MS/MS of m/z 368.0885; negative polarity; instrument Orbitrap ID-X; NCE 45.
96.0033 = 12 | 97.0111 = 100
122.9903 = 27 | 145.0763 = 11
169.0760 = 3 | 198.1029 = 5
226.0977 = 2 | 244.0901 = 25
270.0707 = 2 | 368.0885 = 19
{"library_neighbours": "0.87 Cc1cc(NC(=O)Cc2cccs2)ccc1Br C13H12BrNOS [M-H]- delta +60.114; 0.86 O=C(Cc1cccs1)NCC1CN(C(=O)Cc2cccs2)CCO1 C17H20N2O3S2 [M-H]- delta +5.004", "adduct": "[M-H]-", "neutral_mass": "369.0970", "candidate_formulas": "C8H19ClF3N7O2S (-1.0 ppm), C19H19N3OS2 (-3.2 ppm), C12H21Cl2N5O4 (-3.5 ppm); 59 CHNOPSFCl formulas within 5 ppm", "formula": "C19H19N3OS2", "smiles": "Cc1cccc(-n2nc3c(c2NC(=O)Cc2cccs2)CSC3)c1C"}
